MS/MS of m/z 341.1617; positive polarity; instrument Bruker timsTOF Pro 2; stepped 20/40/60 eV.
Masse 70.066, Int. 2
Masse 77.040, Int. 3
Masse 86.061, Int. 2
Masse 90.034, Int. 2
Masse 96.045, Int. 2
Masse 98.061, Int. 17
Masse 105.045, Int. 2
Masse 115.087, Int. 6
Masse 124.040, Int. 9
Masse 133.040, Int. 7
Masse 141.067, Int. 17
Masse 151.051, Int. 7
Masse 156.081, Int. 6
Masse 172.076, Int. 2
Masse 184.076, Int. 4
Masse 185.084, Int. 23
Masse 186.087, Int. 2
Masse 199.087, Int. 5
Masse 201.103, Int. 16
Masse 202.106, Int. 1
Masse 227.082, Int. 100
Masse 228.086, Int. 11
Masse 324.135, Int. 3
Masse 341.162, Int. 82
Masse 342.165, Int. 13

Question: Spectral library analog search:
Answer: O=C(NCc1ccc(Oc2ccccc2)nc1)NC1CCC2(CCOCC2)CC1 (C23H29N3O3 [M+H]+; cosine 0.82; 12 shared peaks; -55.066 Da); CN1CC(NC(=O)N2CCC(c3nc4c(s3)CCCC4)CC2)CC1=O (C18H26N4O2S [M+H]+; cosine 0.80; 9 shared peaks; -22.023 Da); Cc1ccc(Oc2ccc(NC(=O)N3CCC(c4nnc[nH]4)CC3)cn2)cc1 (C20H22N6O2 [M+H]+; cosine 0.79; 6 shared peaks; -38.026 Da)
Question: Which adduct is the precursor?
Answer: [M+H]+
Question: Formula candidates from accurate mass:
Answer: C18H20N4O3 (+2.6 ppm), C17H24O7 (+6.5 ppm), C15H24N4O3S (-7.3 ppm); 48 CHNOPSFCl formulas within 10 ppm
Question: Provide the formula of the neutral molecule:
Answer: C18H20N4O3
Question: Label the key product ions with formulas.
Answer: 227.082 C13H11N2O2+; 201.103 C12H13N2O+; 185.084 C10H9N4+; 151.051 C7H7N2O2+; 141.067 C6H9N2O2+; 133.040 C7H5N2O+; 124.040 C6H6NO2+; 98.061 C5H8NO+
Question: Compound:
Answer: N1-[(2-phenoxypyridin-4-yl)methyl]pyrrolidine-1,3-dicarboxamide
Question: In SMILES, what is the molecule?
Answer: NC(=O)C1CCN(C(=O)NCc2ccnc(Oc3ccccc3)c2)C1
